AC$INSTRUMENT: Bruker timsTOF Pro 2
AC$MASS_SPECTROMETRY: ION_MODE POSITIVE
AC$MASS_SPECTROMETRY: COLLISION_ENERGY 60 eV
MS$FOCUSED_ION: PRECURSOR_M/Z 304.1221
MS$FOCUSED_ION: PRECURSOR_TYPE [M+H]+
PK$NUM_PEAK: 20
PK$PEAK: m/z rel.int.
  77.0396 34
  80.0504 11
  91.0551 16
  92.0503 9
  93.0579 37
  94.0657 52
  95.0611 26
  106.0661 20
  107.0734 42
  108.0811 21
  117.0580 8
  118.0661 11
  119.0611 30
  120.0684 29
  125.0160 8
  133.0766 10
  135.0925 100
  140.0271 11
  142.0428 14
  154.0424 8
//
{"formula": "C16H18ClN3O", "smiles": "Cc1ccc(NC(=O)C2CCc3cnn(C)c3C2)cc1Cl"}
